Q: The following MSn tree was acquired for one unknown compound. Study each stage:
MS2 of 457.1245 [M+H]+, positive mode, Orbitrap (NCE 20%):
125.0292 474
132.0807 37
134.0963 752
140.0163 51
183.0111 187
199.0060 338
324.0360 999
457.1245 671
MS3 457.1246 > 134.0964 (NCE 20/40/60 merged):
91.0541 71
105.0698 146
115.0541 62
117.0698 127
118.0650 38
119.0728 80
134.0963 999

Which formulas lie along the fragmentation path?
C23H25N2O4S2+ -(C14H13NO4S2)-> C9H12N+
FORMULA	C23H24N2O4S2
SMILES	O=S(=O)(NCC(c1ccsc1)N1CCc2ccccc2C1)c1ccc2c(c1)OCCO2
